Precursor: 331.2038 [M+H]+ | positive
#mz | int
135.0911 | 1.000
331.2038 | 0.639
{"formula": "C17H23FN6", "fragments": "135.0911 C8H11N2+", "rdbe": "9", "smiles": "Cc1ncnc(N2CCN(Cc3c4c(nn3C)CCC4)CC2)c1F", "instrument": "Orbitrap ID-X", "collision_energy": "NCE 20"}
